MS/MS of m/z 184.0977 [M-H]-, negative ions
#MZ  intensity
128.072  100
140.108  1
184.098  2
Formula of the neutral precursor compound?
C9H15NO3
Main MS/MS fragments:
128.072 C6H10NO2-
Functional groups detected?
carboxylic acid; amide; piperidine
Candidate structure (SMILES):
CCC(=O)N1CCCCC1C(=O)O
Instrument:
Orbitrap ID-X
CE:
NCE 30
